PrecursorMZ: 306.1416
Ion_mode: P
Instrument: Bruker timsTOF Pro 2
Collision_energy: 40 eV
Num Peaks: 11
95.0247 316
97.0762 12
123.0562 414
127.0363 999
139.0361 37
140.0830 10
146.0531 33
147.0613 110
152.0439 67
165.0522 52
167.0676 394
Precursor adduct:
[M+H]+
Monoisotopic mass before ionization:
305.1340
Any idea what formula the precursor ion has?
C16H18F2N3O+
What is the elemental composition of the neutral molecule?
C16H17F2N3O
Which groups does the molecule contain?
amide; benzene ring; pyrazole; aryl fluoride
Suggested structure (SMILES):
CCn1cc(C(=O)NC(c2cc(F)ccc2F)C2CC2)cn1
